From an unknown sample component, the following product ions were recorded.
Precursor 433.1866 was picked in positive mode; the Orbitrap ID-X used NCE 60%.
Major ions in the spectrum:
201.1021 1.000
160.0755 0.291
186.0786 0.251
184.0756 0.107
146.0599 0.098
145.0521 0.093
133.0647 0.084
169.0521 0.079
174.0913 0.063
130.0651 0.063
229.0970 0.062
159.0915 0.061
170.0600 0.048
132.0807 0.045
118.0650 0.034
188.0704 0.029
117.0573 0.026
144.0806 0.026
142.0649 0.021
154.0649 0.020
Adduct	[M+H]+
Formula	C24H24N4O4
Smiles	COc1ccc(-c2n[nH]c(C)c2CC(=O)NC(Cc2c[nH]c3ccccc23)C(=O)O)cc1
